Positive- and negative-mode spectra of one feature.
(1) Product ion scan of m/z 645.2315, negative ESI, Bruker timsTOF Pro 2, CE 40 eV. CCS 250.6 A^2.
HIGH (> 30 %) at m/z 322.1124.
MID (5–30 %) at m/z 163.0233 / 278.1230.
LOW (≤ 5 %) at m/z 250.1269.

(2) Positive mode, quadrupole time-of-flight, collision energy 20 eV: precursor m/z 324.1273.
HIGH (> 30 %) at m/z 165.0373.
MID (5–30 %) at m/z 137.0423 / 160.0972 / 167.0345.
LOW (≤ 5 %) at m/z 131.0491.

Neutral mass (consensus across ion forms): 323.1194 from 645.2315 as [2M-H]-; 323.1200 from 324.1273 as [M+H]+
1. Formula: C16H21NO4S
2. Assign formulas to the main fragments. from the [2M-H]- precursor, 322.1124 C16H20NO4S-; 278.1230 C15H20NO2S-; 163.0233 C9H7OS-
3. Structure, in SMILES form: Cc1ccsc1C1CC1C(=O)N(CC(=O)O)C1CCOCC1
